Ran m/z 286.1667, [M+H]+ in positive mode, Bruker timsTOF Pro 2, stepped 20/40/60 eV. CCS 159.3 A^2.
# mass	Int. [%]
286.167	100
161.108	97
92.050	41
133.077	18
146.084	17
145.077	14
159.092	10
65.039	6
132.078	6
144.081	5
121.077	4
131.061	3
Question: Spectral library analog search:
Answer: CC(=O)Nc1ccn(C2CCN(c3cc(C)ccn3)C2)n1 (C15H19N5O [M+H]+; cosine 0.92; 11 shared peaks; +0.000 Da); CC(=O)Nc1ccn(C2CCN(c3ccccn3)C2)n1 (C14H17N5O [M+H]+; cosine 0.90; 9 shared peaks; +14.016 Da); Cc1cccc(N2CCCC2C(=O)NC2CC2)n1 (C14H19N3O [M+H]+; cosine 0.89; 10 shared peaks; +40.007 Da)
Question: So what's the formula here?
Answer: C15H19N5O
Question: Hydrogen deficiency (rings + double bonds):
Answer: 9
Question: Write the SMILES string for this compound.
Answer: CC(=O)Nc1ccn(C2CCN(c3cccc(C)n3)C2)n1
